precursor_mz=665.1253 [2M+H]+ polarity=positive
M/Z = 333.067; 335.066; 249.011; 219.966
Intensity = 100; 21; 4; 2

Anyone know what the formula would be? C13H17ClN2O4S. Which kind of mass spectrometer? Bruker timsTOF Pro 2. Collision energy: 40 eV. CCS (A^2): 242.9.
